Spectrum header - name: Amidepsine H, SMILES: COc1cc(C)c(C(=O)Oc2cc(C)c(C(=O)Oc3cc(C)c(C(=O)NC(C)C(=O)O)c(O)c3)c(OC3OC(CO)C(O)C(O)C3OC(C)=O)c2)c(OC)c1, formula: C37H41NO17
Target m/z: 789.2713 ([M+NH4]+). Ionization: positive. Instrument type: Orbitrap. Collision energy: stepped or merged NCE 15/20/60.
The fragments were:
30-100%: 179.0705. 5-30%: 69.0332 97.0282 109.0282 205.0710 329.1027. 0-5%: 81.0332 85.0281 127.0388 136.0520 151.0389 169.0498 187.0604.
